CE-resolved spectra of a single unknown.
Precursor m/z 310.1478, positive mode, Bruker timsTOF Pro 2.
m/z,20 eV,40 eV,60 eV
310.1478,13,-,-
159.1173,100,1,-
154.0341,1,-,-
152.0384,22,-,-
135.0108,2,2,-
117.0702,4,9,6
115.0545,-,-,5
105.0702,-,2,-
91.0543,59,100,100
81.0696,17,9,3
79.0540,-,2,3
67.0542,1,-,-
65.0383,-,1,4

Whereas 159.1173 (C12H15+) is the most intense fragment under gentle conditions, 91.0543 (C7H7+) prevails under harsh ones.
Adduct: [M+H]+
Assigned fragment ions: 159.1173 C12H15+, 152.0384 C4H10NO3S+, 91.0543 C7H7+, 81.0696 C6H9+
Provide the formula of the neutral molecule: C16H23NO3S
Q: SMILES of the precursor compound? C1CCCC(NC(=O)C(C)S(C)(=O)=O)C1c1ccccc1
Assigned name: 2-methanesulfonyl-N-(2-phenylcyclohexyl)propanamide
